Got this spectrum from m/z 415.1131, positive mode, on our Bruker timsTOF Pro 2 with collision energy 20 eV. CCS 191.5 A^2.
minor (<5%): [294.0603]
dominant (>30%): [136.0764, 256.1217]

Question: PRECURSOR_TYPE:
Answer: [M+H]+
Question: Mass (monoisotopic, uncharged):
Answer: 414.1050
Question: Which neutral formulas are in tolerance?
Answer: C15H22Cl2F6N2 (-1.4 ppm), C21H19FN2O4S (+2.1 ppm), C15H24ClFN2O6S (+7.4 ppm); 235 CHNOPSFCl formulas within 10 ppm
Question: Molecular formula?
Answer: C21H19FN2O4S
Question: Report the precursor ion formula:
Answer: C21H20FN2O4S+
Question: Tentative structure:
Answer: COc1ccccc1N(CC(=O)Nc1ccccc1)S(=O)(=O)c1ccc(F)cc1
